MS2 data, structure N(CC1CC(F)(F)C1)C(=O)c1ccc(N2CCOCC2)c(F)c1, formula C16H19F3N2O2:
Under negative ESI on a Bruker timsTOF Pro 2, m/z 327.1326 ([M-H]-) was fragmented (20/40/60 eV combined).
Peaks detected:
75.0245	2 (C6H3-),
78.0358	6,
91.0196	10,
106.0302	10 (C6H4NO-),
116.0511	4 (C8H6N-),
130.0654	3 (C9H8N-),
160.0765	6 (C10H10NO-),
180.0829	16 (C10H11FNO-),
201.0837	7 (C12H10FN2-),
213.0821	3 (C13H10FN2-),
259.1263	55,
287.1209	100 (C16H16FN2O2-),
307.1279	57 (C16H17F2N2O2-),
327.1329	16 (C16H18F3N2O2-)
CCS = 182.2
